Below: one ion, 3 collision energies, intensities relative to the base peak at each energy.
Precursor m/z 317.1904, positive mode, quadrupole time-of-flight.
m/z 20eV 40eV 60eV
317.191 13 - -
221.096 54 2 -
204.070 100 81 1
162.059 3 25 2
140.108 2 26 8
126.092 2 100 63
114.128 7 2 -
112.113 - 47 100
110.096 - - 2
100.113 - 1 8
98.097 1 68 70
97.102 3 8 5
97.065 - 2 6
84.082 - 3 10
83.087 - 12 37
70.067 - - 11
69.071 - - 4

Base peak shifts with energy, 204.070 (C8H14NO3S+) first, then 112.113 (C7H14N+) at the top of the ramp.
Adduct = [M+H]+
Fragments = 221.096 C8H17N2O3S+, 204.070 C8H14NO3S+, 162.059 C6H12NO2S+, 140.108 C8H14NO+, 126.092 C7H12NO+, 112.113 C7H14N+, 98.097 C6H12N+, 84.082 C5H10N+
Formula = C15H28N2O3S
Smiles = CC1CCC(NS(=O)(=O)CC(=O)N2CCC(C)CC2)CC1
Name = N-(4-methylcyclohexyl)-2-(4-methylpiperidin-1-yl)-2-oxoethane-1-sulfonamide
